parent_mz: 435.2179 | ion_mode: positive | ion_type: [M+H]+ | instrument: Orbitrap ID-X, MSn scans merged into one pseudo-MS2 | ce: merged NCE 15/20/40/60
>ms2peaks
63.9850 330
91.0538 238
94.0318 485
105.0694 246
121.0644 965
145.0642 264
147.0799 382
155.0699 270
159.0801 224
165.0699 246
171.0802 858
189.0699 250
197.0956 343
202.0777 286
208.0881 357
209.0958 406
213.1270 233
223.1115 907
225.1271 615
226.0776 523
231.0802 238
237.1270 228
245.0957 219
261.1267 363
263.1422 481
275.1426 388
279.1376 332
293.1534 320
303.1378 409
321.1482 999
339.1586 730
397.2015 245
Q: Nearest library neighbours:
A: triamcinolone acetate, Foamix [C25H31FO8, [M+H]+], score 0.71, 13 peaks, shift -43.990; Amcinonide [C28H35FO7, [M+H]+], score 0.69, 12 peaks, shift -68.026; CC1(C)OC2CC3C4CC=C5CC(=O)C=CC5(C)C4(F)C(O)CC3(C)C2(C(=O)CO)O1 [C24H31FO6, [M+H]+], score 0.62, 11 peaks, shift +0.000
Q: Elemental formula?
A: C24H31FO6
Q: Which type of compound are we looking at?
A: Lipids and lipid-like molecules > Steroids and steroid derivatives > Hydroxysteroids
Q: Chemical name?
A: flunisolide
Q: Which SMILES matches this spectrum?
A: CC1(C)OC2CC3C4CC(F)C5=CC(=O)C=CC5(C)C4C(O)CC3(C)C2(C(=O)CO)O1
